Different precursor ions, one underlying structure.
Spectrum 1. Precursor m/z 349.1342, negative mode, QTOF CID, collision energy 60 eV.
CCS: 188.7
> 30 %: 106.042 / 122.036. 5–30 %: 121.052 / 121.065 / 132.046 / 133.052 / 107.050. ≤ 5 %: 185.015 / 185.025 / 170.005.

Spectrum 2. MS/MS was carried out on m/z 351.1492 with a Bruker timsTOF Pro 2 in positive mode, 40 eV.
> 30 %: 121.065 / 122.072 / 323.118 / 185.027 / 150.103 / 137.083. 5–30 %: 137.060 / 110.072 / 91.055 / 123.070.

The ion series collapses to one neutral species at 350.1415 from 349.1342 as [M-H]-; 350.1419 from 351.1492 as [M+H]+.
{"formula": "C16H22N4O3S", "fragments": "from the [M-H]- precursor, 185.015 C5H5N4O2S-, 121.065 C8H9O-, 121.052 C5H5N4-, 107.050 C7H7O-, 106.042 C5H4N3-", "smiles": "COc1ccc(S(=O)(=O)NCc2nnc(C3CCC3)n2C)c(C)c1"}
